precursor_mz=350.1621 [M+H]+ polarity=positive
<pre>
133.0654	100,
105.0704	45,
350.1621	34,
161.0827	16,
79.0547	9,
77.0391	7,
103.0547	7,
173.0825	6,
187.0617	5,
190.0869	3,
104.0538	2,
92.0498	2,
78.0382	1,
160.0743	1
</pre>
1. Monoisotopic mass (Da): 349.1539
2. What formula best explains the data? C19H19N5O2
3. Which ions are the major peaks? 161.0827 C8H9N4+, 133.0654 C9H9O+, 105.0704 C8H9+, 79.0547 C6H7+, 77.0391 C6H5+
4. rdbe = 13
5. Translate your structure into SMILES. Cc1cc(C)cc(C(=O)NCC(=O)Nc2cccc(-n3cnnc3)c2)c1
6. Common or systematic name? 2-[(3,5-dimethylphenyl)formamido]-N-[3-(4H-1,2,4-triazol-4-yl)phenyl]acetamide
7. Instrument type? Bruker timsTOF Pro 2
8. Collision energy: stepped 20/40/60 eV
9. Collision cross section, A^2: 201.9
